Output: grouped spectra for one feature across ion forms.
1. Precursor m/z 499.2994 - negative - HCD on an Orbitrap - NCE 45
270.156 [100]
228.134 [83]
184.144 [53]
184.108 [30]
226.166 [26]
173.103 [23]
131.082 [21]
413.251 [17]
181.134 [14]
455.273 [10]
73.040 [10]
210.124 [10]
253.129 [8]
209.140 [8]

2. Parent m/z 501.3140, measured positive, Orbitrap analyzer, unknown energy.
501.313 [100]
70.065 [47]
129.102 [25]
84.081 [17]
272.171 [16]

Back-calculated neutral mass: 500.3067 from 499.2994 as [M-H]-; 500.3067 from 501.3140 as [M+H]+.
{"formula": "C21H40N8O6", "fragments": "from the [M+H]+ precursor, 272.171 C11H22N5O3+; 129.102 C6H13N2O+; 84.081 C5H10N+; 70.065 C4H8N+", "smiles": "CC(O)C(N)C(=O)NC(CCCCN)C(=O)N1CCCC1C(=O)NC(CCCN=C(N)N)C(=O)O", "name": "Tuftsin"}
